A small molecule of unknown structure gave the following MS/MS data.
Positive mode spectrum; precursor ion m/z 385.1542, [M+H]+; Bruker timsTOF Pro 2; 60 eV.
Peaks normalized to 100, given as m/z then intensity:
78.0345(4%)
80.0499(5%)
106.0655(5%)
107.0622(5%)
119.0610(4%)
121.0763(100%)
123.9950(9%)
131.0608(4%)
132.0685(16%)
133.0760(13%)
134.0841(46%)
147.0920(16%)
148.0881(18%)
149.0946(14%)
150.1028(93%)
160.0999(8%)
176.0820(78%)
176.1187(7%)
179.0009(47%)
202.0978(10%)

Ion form [M+H]+; neutral M computed as 385.1542 - 1.0073 = 384.1469.
formula_candidates=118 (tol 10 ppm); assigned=C19H21ClN6O; error=+1.0 ppm; rdbe=12
Annotated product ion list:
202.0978 C11H12N3O+, loss of C8H10ClN3
179.0009 C8H4ClN2O+, loss of C11H18N4
176.0820 C9H10N3O+, loss of C10H12ClN3
150.1028 C8H12N3+, loss of C11H10ClN3O
147.0920 C9H11N2+, loss of C10H11ClN4O
134.0841 C8H10N2+, loss of C11H12ClN4O
133.0760 C8H9N2+, loss of C11H13ClN4O
132.0685 C8H8N2+, loss of C11H14ClN4O
121.0763 C7H9N2+, loss of C12H13ClN4O
Compound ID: 5-chloro-N-{[2-(4-methylpiperazin-1-yl)pyridin-4-yl]methyl}-1H-indazole-3-carboxamide; molecular formula C19H21ClN6O; SMILES CN1CCN(c2cc(CNC(=O)c3n[nH]c4ccc(Cl)cc34)ccn2)CC1
